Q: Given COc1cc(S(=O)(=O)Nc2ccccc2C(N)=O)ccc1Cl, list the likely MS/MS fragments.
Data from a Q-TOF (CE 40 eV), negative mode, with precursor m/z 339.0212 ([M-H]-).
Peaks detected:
m/z  height  ion
125.988  0.03
140.999  0.05
141.983  0.03
150.996  0.03
166.020  0.03
167.014  0.30
167.986  0.04
181.053  0.14
190.019  0.04
216.022  0.14
217.030  1.00
223.051  0.03
224.059  0.07
242.025  0.08
259.027  0.08
260.036  0.95
323.996  0.03  C13H9ClN2O4S-
339.020  0.05  C14H12ClN2O4S-
Collision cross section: 173.2
